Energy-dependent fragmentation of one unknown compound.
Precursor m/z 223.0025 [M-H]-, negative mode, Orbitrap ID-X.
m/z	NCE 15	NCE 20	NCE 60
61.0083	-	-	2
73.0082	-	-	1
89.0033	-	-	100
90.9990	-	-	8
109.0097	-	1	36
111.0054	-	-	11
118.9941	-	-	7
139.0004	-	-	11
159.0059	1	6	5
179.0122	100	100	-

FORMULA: C8H4F4O3
NAME: 4-(difluoromethoxy)-2,6-difluorobenzoic acid
SMILES: O=C(O)c1c(F)cc(OC(F)F)cc1F
